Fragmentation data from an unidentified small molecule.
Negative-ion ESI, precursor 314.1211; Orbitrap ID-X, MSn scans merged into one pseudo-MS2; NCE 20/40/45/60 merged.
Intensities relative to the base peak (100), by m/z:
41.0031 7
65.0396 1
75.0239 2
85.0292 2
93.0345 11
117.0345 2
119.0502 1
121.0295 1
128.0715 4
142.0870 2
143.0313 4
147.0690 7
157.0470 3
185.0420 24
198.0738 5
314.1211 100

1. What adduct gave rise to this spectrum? [M-H]-
2. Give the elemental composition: C15H19F2NO4
3. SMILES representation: O=C(O)CCCN1CCOC(c2ccc(OC(F)F)cc2)C1
